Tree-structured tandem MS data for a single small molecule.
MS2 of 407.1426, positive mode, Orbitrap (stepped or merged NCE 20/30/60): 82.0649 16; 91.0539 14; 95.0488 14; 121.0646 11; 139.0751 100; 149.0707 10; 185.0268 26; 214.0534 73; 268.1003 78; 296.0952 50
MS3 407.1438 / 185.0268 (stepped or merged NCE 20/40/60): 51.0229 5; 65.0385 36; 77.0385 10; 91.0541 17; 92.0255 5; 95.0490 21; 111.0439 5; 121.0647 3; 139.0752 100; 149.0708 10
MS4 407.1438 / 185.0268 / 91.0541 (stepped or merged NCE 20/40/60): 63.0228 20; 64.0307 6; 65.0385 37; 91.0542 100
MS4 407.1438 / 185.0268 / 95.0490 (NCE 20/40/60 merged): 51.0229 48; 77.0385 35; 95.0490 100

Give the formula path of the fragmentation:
C20H24FN2O4S+, minus C12H15FN2O gives C8H9O3S+, minus CH2O3S gives C7H7+
C20H24FN2O4S+, minus C12H15FN2O gives C8H9O3S+, minus C2H2O2S gives C6H7O+
Q: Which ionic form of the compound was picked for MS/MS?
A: [M+H]+
Q: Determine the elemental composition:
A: C20H23FN2O4S
Q: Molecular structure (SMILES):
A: CCOc1cccc(S(=O)(=O)N2CCC(C(=O)Nc3ccc(F)cc3)CC2)c1
